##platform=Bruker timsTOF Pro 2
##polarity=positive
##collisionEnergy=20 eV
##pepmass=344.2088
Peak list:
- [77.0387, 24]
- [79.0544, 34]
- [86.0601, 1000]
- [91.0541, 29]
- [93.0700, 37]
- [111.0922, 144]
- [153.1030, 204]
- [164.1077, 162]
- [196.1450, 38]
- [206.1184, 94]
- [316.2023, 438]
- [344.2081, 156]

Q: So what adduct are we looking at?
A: [M+H]+
Q: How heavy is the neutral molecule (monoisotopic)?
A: 343.2008
Q: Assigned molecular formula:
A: C18H25N5O2
Q: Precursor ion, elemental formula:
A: C18H26N5O2+
Q: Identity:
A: 3-[3-(but-3-yn-1-yl)-3H-diazirin-3-yl]-1-[3-(1,3,5-trimethyl-1H-pyrazol-4-yl)morpholin-4-yl]propan-1-one
Q: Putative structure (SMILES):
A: C#CCCC1(CCC(=O)N2CCOCC2c2c(C)nn(C)c2C)N=N1
